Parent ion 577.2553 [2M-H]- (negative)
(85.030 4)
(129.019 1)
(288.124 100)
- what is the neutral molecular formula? C16H19NO4
- Compound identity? 2-(2-methyl-6-phenylmorpholine-4-carbonyl)cyclopropane-1-carboxylic acid
- Suggested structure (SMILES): C(=O)(O)C1CC1C(=O)N1CC(C)OC(c2ccccc2)C1
- Which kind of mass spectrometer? Bruker timsTOF Pro 2
- Collision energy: 40 eV
- Collision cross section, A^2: 234.4
